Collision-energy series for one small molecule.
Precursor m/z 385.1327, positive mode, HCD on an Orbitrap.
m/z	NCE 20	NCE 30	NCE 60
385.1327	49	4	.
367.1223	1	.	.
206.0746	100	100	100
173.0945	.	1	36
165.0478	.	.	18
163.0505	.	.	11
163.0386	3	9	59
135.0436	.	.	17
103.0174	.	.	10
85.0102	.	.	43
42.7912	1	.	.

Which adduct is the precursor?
[M+H]+
MS2 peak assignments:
206.0746 C10H12N3S+; 163.0386 C9H7O3+; 135.0436 C8H7O2+
Molecular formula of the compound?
C19H20N4O3S
What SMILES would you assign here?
COC(=O)c1ccc(C(=O)NCCc2csc(-n3nc(C)cc3C)n2)cc1
